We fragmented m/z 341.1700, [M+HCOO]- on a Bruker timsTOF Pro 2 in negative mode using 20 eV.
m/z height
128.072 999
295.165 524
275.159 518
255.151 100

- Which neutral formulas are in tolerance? C13H23F3N2O2 (+2.1 ppm), C18H26ClF (+3.7 ppm), C13H29ClN2OS (+9.7 ppm), C19H21FN2 (+9.9 ppm); 19 CHNOPSFCl formulas within 10 ppm
- What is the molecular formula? C13H23F3N2O2
- Resolved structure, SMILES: CC(C)C(CO)NC(=O)NC(C1CCCC1)C(F)(F)F
